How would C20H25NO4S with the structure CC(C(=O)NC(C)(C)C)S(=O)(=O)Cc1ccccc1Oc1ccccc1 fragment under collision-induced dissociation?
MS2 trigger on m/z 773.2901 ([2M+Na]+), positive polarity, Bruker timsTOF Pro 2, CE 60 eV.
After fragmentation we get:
398.141 | 100 [C20H25NNaO4S+] / 183.081 | 70 / 151.098 | 29 / 334.179 | 10 / 155.086 | 7
Ion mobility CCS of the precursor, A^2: 279.1
